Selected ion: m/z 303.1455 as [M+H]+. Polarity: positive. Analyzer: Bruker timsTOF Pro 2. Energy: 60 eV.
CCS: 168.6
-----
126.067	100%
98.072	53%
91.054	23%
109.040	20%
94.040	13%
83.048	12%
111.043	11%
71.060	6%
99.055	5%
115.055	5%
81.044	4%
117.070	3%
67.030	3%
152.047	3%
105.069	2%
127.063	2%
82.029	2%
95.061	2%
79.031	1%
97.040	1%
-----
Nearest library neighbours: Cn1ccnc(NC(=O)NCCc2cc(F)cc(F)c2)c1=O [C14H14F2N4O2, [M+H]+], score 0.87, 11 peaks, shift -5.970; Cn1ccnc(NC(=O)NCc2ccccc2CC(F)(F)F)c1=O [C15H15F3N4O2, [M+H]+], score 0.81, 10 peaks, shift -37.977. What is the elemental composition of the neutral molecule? C15H18N4O3. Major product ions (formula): 126.067 C5H8N3O+, 98.072 C4H8N3+, 91.054 C7H7+. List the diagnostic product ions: 91.054 = benzyl/tropylium. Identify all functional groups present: alcohol, urea, benzene ring. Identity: 1-(1-hydroxy-3-phenylpropan-2-yl)-3-(4-methyl-3-oxo-3,4-dihydropyrazin-2-yl)urea. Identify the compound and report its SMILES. c1(=O)c(NC(=O)NC(CO)Cc2ccccc2)nccn1C.
